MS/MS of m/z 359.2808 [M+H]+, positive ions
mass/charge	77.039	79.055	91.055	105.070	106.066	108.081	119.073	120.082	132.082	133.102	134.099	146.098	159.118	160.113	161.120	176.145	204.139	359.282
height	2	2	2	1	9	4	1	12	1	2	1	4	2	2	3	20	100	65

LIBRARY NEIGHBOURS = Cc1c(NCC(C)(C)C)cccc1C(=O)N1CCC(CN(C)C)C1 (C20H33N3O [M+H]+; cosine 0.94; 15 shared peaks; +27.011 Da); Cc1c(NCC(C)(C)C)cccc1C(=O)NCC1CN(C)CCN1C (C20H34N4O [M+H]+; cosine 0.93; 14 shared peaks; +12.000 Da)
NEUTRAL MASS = 358.2733
FORMULA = C21H34N4O
SMILES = Cc1c(NCC(C)(C)C)cccc1C(=O)N1CCN(C2CCNC2)CC1
INSTRUMENT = Bruker timsTOF Pro 2
COLLISION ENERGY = stepped 20/40/60 eV
CCS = 204.3
